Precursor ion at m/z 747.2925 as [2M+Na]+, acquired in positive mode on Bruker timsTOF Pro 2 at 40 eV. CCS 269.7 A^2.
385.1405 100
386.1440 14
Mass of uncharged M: 362.1510
Which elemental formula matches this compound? C18H23ClN4O2
